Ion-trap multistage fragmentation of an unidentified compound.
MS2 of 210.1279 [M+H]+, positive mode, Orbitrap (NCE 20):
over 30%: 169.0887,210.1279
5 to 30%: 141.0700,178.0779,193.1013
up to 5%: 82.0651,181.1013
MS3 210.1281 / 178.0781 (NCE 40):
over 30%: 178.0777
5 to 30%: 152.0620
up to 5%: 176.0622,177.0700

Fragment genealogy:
C15H16N+, minus CH6N gives C14H10+
Formula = C15H15N
Smiles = c1cccc2ccc(C34CNCC3C4)cc12
Name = Centanafadine
